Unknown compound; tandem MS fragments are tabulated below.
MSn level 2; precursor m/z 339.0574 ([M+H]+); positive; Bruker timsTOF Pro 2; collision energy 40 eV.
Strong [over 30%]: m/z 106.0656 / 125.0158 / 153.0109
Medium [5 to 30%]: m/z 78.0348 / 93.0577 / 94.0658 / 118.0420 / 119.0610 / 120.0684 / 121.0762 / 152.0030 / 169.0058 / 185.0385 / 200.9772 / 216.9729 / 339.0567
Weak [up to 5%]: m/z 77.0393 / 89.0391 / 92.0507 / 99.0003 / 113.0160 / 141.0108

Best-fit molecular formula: C15H15ClN2O3S
Structure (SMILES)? O=S(=O)(NCCc1ccccn1)c1cc(Cl)cc2c1OCC2
